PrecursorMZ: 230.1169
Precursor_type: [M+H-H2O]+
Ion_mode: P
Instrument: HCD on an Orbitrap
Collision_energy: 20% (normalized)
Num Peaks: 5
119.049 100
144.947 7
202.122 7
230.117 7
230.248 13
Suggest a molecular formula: C14H17NO3
Main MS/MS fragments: 202.122 C13H16NO+, 119.049 C8H7O+
Structural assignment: C1C(C(=O)O)CCCN1C(=O)c1ccc(C)cc1
Name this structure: 1-(4-methylbenzoyl)piperidine-3-carboxylic acid
